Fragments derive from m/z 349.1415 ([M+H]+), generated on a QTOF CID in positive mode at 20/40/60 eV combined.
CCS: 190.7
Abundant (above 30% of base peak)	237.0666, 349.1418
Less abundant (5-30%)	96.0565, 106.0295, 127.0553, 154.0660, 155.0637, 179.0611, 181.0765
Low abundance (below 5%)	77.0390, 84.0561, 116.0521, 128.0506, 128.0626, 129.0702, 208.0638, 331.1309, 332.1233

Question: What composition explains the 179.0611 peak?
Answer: C12H7N2+
Question: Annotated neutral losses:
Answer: H2O (water) to 331.1309
Question: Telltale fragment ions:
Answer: 77.0390 = phenyl
Question: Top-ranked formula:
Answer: C18H16N6O2
Question: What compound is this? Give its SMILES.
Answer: Cn1cnnc1CNC(=O)c1cc(-c2ccco2)nn1-c1ccccc1
